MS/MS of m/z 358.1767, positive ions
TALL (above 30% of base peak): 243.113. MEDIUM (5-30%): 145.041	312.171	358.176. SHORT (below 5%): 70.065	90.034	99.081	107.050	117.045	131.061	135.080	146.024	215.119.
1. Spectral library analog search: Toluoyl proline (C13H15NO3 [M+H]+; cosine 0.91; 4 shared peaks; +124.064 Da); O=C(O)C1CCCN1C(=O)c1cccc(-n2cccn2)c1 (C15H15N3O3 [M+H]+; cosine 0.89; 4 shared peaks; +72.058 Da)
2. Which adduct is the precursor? [M+H]+
3. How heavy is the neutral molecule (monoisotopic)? 357.1689
4. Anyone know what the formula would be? C19H23N3O4
5. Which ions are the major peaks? 312.171 C18H22N3O2+; 243.113 C14H15N2O2+; 145.041 C8H5N2O+
6. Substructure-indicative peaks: 70.065 = pyrrolinium (proline/pyrrolidine immonium)
7. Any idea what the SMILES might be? CC(C)(C)Cc1nc(-c2cccc(C(=O)N3CCCC3C(=O)O)c2)no1
8. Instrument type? Bruker timsTOF Pro 2
9. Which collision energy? 20/40/60 eV combined
10. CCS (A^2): 195.3
